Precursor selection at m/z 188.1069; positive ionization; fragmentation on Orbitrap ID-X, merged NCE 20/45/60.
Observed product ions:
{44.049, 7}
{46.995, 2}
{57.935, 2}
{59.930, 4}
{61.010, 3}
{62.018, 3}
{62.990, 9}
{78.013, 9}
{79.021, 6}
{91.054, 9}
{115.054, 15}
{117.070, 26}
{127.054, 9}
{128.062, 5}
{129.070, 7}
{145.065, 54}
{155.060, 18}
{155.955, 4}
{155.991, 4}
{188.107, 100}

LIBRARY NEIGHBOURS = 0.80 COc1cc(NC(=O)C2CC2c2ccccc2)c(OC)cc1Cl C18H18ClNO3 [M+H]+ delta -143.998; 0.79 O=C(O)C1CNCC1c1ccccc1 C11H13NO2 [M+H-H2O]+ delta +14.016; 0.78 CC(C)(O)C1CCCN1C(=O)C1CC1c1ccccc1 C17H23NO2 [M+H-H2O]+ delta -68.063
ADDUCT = [M+H-H2O]+
FORMULA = C12H15NO2
FRAGMENTS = 145.065 C10H9O+, 117.070 C9H9+, 115.054 C9H7+
DIAGNOSTIC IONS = 91.054 = benzyl/tropylium
SMILES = CN1CC(C(=O)O)C(c2ccccc2)C1
